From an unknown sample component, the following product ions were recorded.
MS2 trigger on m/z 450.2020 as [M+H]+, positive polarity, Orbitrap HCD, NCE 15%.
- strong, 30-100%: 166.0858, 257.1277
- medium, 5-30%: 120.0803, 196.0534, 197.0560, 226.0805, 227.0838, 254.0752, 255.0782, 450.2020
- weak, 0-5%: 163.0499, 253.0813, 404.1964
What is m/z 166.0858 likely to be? C9H12NO2+
What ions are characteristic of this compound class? 120.0803 = phenylalanine immonium
Give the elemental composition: C25H27N3O5
Number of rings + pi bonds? 14
Groups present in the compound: carboxylic acid, amide, benzene ring, pyrimidine
SMILES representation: O=C(NC(Cc1ccccc1)C(=O)O)C1CCC(Cn2c(=O)[nH]c3ccccc3c2=O)CC1
